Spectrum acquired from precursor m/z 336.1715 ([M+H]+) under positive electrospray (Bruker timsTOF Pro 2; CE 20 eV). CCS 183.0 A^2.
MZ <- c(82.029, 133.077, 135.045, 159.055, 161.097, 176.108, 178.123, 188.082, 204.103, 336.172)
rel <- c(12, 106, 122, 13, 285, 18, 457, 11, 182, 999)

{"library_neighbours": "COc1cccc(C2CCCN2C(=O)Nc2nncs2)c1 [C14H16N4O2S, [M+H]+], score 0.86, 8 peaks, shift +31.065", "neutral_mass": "335.1634", "formula": "C20H21N3O2", "fragments": "204.103 C12H14NO2+, 178.123 C11H16NO+, 161.097 C11H13O+", "groups": "methoxy, urea, benzene ring, indole, pyrrolidine", "smiles": "C1CCN(C(=O)Nc2ccc3[nH]ccc3c2)C1c1cccc(OC)c1"}
